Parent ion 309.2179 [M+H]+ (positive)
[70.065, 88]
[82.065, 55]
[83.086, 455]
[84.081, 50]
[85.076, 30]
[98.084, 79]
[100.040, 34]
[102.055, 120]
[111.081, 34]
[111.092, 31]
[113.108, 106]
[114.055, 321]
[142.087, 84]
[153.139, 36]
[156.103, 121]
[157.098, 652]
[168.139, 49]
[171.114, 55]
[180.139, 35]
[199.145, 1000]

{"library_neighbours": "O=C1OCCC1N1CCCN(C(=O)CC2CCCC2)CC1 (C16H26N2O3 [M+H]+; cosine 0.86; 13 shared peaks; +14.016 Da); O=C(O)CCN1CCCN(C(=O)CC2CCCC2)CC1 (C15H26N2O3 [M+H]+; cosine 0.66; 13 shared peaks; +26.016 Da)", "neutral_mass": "308.2100", "formula": "C17H28N2O3", "smiles": "CC1CC(N2CCCN(C(=O)CC3CCCC3)CC2)C(=O)O1", "instrument": "Bruker timsTOF Pro 2", "collision_energy": "40 eV", "ccs": "173.6"}
